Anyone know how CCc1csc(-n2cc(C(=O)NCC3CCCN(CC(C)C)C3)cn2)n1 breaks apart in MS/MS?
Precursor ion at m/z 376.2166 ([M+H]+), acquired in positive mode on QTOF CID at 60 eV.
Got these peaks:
85.0113 20
151.0336 131
154.0442 38
179.0283 999
206.0394 120
Collision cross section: 205.4
